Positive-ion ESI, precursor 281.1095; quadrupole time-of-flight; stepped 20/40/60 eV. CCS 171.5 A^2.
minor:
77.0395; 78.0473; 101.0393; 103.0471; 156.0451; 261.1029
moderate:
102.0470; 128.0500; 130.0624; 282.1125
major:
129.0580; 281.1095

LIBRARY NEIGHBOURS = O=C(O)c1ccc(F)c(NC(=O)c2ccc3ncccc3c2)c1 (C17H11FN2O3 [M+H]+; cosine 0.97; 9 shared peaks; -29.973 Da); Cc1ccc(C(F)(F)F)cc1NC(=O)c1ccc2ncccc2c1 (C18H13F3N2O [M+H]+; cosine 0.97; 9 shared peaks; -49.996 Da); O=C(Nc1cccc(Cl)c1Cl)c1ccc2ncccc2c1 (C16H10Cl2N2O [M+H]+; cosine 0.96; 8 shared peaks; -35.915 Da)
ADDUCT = [M+H]+
CANDIDATE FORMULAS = C8H16N4O7 (+1.2 ppm), C17H13FN2O (+3.7 ppm), C10H10F2N8 (+9.2 ppm); 30 CHNOPSFCl formulas within 10 ppm
FORMULA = C17H13FN2O
NAME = N-(2-fluoro-5-methylphenyl)quinoline-6-carboxamide
SMILES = Cc1ccc(F)c(NC(=O)c2ccc3ncccc3c2)c1
